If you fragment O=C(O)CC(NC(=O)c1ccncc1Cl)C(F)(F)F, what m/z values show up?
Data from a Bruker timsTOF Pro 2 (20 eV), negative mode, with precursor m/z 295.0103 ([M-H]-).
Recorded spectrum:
111.9960;45 = C5H3ClN-
139.0011;155 = C4H2F3O2-
155.0016;277 = C6H4ClN2O-
231.0146;999 = C9H6ClF2N2O-
275.0035;25 = C10H6ClF2N2O3-
295.0110;501 = C10H7ClF3N2O3-
